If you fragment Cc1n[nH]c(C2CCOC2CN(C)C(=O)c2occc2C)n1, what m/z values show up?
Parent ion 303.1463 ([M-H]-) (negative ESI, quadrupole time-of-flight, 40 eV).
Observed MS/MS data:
285.1340 [61] C15H17N4O2-; 164.0710 [49] C9H10NO2-; 149.0856 [133]; 138.0558 [266] C7H8NO2-; 134.0730 [680] C7H8N3-; 122.0725 [23] C6H8N3-; 120.0467 [33] C7H6NO-; 119.0504 [71]; 81.0345 [999] C5H5O-
